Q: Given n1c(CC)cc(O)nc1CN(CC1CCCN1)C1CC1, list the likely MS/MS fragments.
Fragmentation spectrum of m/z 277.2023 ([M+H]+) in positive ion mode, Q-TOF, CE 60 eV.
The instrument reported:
68.050 120 C4H6N+
70.065 309 C4H8N+
80.049 152 C5H6N+
82.065 200 C5H8N+
84.081 999 C5H10N+
94.065 225 C6H8N+
95.061 132 C5H7N2+
96.081 271 C6H10N+
97.077 110 C5H9N2+
98.060 307
109.076 169 C6H9N2+
111.092 208 C6H11N2+
112.112 229 C7H14N+
124.111 130 C8H14N+
125.073 176 C6H9N2O+
138.079 370 C7H10N2O+
Ion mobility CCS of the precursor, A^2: 165.9
